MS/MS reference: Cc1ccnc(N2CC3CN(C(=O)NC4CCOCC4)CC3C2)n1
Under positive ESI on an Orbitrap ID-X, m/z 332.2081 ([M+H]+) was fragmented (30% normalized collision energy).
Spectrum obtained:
98.096 2 C6H12N+
106.065 3 C7H8N+
126.127 5
136.087 17 C7H10N3+
160.087 3 C9H10N3+
172.087 14 C10H10N3+
203.129 2 C11H15N4+
205.145 67 C11H17N4+
231.124 100 C12H15N4O+
332.209 41 C17H26N5O2+
